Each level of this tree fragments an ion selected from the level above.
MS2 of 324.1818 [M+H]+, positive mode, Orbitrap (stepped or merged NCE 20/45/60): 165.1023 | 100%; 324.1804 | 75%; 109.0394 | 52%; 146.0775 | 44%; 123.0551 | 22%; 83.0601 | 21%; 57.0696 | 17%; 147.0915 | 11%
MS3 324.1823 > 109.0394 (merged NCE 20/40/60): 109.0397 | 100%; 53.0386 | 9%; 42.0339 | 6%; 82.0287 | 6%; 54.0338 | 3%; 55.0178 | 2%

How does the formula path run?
C18H22N5O+ -(C13H17N3)-> C5H5N2O+
formula: C18H21N5O
smiles: Cn1cc(C(=O)Nc2cccc(-c3cn[nH]c3)c2)c(C(C)(C)C)n1
